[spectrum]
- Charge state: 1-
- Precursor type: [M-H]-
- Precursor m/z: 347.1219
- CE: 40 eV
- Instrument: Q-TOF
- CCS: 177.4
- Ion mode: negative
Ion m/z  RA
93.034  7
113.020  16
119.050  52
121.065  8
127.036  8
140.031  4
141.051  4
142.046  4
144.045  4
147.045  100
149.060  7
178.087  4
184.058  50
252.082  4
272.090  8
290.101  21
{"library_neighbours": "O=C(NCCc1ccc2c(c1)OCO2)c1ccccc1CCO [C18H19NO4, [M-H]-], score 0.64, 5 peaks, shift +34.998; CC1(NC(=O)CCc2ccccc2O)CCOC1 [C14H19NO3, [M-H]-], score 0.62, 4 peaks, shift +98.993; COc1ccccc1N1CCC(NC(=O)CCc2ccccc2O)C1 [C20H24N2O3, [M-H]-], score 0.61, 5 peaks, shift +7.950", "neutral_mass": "348.1285", "formula": "C18H18F2N2O3", "fragments": "184.058 C9H8F2NO-; 147.045 C9H7O2-; 119.050 C8H7O-", "smiles": "CNC(=O)C(NC(=O)CCc1ccccc1O)c1ccc(F)c(F)c1", "name": "N-[(3,4-difluorophenyl)(methylcarbamoyl)methyl]-3-(2-hydroxyphenyl)propanamide"}
